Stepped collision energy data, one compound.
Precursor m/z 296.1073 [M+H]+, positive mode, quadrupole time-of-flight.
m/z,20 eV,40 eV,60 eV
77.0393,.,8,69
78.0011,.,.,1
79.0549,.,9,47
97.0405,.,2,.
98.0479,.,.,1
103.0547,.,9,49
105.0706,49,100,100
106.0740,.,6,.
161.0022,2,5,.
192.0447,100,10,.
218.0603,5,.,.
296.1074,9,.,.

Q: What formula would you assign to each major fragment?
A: 105.0706 C8H9+, 103.0547 C8H7+, 79.0549 C6H7+, 77.0393 C6H5+
Q: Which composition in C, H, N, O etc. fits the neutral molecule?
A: C13H17N3O3S
Q: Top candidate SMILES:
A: Cc1onc(N)c1S(=O)(=O)N(C)C(C)c1ccccc1
